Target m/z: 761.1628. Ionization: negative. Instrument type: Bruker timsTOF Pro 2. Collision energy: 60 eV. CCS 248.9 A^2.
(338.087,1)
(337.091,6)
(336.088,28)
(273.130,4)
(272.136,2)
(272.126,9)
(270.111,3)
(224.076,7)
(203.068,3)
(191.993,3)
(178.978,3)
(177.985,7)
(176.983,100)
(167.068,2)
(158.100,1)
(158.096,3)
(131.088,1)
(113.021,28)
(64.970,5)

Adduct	[2M-H]-
Neutral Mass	381.0846
Formula	C18H17F2NO4S
Rdbe	10
Smiles	O=C(O)C1(c2ccccc2)CCN(S(=O)(=O)c2ccc(F)c(F)c2)CC1
